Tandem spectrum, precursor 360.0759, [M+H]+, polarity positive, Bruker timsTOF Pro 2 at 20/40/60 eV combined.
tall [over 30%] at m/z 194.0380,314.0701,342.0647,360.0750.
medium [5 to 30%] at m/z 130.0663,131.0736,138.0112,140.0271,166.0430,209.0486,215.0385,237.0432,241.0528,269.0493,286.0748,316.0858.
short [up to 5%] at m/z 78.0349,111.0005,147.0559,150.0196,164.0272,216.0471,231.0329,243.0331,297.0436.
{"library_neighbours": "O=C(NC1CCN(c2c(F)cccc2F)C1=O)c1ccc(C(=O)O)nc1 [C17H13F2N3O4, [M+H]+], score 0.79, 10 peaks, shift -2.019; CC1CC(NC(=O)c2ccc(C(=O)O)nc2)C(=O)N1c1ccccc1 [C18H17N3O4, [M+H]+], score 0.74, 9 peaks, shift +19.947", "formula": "C17H14ClN3O4", "precursor_ion": "C17H15ClN3O4+", "fragments": "342.0647 C17H13ClN3O3+, 314.0701 C16H13ClN3O2+, 194.0380 C10H9ClNO+", "groups": "carboxylic acid, amide, lactam, benzene ring, pyridine, aryl chloride", "smiles": "C(=O)(NC1CCN(c2cccc(Cl)c2)C1=O)c1ccc(C(=O)O)nc1"}
